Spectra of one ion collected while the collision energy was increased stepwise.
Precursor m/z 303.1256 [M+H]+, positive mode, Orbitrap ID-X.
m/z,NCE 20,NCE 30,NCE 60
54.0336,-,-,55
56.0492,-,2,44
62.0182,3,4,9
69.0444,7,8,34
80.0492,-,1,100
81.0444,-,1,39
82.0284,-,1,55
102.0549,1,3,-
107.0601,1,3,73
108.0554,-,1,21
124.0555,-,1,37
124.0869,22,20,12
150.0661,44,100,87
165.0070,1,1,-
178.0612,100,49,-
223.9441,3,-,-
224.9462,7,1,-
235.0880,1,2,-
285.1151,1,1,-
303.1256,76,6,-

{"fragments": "178.0612 C8H8N3O2+, 150.0661 C7H8N3O+, 124.0869 C6H10N3+, 124.0555 C7H7FN+, 108.0554 C5H6N3+, 107.0601 C6H7N2+, 82.0284 C4H4NO+, 81.0444 C4H5N2+", "formula": "C15H15FN4O2", "smiles": "Cc1ccc(F)c(N2C(=O)NC(C)(Cn3cccn3)C2=O)c1"}
